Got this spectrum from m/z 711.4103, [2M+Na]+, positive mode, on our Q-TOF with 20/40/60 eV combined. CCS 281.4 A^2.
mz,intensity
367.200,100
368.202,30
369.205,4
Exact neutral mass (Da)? 344.2100
What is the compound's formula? C20H28N2O3
Annotate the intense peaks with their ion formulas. 367.200 C20H28N2NaO3+
